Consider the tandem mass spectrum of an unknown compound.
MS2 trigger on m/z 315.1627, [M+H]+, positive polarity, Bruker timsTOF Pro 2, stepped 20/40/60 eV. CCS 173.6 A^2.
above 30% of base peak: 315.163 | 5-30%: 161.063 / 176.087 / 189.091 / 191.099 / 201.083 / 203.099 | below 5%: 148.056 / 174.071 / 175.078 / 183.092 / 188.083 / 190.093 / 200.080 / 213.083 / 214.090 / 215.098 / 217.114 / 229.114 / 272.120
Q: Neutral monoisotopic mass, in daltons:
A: 314.1543
Q: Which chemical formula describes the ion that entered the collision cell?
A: C17H20FN4O+
Q: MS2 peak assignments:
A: 203.099 C12H12FN2+; 201.083 C12H10FN2+; 176.087 C11H11FN+
Q: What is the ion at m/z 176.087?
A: C11H11FN+
Q: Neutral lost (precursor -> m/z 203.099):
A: C5H8N2O
Q: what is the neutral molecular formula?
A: C17H19FN4O
Q: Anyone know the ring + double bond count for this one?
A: 10
Q: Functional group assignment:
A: aniline nitrogen, urea, benzene ring, pyridine, piperazine, aryl fluoride
Q: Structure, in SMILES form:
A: Cc1nc2ccc(F)cc2c(N2CCN3C(=O)NCC3C2)c1C
